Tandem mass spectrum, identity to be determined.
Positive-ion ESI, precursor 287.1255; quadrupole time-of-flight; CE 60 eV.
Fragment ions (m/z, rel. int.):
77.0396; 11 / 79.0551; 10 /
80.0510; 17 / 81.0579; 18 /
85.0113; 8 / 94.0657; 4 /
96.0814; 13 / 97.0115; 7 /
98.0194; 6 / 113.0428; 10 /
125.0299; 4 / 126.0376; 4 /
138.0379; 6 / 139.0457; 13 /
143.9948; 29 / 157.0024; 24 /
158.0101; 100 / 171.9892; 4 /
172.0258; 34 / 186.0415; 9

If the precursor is [M+H]+, then M = 287.1255 - 1.0073 = 286.1182 Da.
Got 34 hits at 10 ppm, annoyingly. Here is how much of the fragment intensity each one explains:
C9H19FN2O7 +2.1 ppm, 64%
C13H22N2OS2 +3.0 ppm, 87%
C7H19ClN6O4 +9.1 ppm, 43%
Since C13H22N2OS2 explains more fragment intensity than any rival, it was chosen (+3.0 ppm, RDBE 4).
Top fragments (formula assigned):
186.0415 C8H12NS2+, loss of C5H11NO
172.0258 C7H10NS2+, loss of C6H13NO
158.0101 C6H8NS2+, loss of C7H15NO
157.0024 C6H7NS2+, loss of C7H16NO
143.9948 C5H6NS2+, loss of C8H17NO
139.0457 C7H9NS+, loss of C6H14NOS
96.0814 C6H10N+, loss of C7H13NOS2
81.0579 C5H7N+, loss of C8H16NOS2
80.0510 C5H6N+, loss of C8H17NOS2
Fragment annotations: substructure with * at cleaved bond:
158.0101 *c1sc(SCC)nc1C
157.0024 *c1sc(SCC)nc1C
139.0457 *c1nc(C)c(C(*)CC)s1
Record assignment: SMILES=CCSc1nc(C)c(C(CC)C(=O)N(C)CC)s1; formula=C13H22N2OS2
